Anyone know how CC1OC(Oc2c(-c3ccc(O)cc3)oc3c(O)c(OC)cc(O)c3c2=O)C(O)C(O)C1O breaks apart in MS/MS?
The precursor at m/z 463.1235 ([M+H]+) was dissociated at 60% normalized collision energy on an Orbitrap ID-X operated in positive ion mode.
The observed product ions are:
m_z: [45.0336, 57.0336, 71.0491, 85.0284, 121.0285, 228.0422, 273.0393, 274.0478, 285.0398, 301.0351, 302.0426, 317.0660]
i: [2, 10, 44, 32, 4, 4, 2, 3, 7, 6, 100, 43]
